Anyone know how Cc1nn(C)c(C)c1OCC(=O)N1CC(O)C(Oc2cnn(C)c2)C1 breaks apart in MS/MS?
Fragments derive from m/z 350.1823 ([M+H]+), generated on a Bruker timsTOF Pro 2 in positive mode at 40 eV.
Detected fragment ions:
97.0400/67 = C4H5N2O+, 98.0605/254 = C5H8NO+, 99.0556/260 = C4H7N2O+, 109.0763/80 = C6H9N2+, 111.0555/67 = C5H7N2O+, 123.0920/140 = C7H11N2+, 125.0713/494 = C6H9N2O+, 139.0869/133 = C7H11N2O+, 149.0715/121 = C8H9N2O+, 167.1181/298, 184.1087/74 = C8H14N3O2+, 236.1400/1000 = C12H18N3O2+
